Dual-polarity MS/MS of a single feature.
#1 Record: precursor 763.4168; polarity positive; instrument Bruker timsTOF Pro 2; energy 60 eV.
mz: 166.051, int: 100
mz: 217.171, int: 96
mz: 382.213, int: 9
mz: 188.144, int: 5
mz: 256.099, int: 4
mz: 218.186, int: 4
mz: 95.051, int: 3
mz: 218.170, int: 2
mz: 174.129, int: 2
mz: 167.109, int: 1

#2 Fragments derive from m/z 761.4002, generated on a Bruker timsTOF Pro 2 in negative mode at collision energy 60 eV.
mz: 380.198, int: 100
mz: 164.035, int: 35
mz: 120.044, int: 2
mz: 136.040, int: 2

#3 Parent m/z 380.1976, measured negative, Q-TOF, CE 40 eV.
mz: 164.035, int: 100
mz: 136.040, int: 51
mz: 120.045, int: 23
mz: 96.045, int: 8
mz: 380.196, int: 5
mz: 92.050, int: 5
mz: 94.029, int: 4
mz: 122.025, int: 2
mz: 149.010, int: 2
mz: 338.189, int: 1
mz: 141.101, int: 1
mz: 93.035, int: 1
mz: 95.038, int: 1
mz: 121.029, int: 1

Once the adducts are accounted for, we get 381.2048 from 763.4168 as [2M+H]+; 381.2037 from 761.4002 as [2M-H]-; 381.2049 from 380.1976 as [M-H]-.
{"formula": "C22H27N3O3", "fragments": "from the [2M-H]- precursor, 380.198 C22H26N3O3-, 164.035 C8H6NO3-", "smiles": "Cc1cc(O)cc(=O)n1CC(=O)N1CCC2(CCN(Cc3ccccc3)C2)C1"}
